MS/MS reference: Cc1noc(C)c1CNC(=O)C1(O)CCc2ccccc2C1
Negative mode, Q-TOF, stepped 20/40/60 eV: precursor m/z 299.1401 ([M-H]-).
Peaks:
145.066/4;170.062/11;172.077/100;190.087/3;281.130/53;299.141/8
CCS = 174.3
